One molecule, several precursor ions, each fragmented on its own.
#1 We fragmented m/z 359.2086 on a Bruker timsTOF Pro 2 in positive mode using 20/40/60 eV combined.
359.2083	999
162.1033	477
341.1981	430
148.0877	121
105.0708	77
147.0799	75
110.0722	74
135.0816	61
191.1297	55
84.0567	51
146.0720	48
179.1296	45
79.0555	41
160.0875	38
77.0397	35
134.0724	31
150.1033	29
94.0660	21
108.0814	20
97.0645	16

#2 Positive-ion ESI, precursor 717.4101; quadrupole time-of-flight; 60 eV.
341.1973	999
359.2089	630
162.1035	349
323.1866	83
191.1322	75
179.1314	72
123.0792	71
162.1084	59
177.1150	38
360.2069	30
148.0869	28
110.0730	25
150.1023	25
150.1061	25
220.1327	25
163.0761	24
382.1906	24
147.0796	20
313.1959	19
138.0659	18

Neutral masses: 358.2013 from 359.2086 as [M+H]+, 358.2014 from 717.4101 as [2M+H]+.
{"formula": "C19H26N4O3", "fragments": "from the [2M+H]+ precursor, 359.2089 C19H27N4O3+; 341.1973 C19H25N4O2+; 323.1866 C19H23N4O+; 162.1035 C9H12N3+; 123.0792 C8H11O+", "smiles": "Cc1cc(C)cc(OCC(=O)NCC2CC(c3nncn3C)CC2O)c1"}
